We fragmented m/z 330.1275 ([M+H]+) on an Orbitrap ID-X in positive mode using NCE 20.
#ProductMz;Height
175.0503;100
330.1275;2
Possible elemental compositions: C17H19N3O2S (+1.3 ppm), C12H14F3N7O (-2.9 ppm), C14H23ClF3NS (+3.2 ppm); 24 CHNOPSFCl formulas within 5 ppm. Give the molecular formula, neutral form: C17H19N3O2S. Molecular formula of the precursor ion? C17H20N3O2S+. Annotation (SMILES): C(NC(=O)c1ccc2[nH]c(=O)n(C)c2c1)C(C)Cc1cccs1.
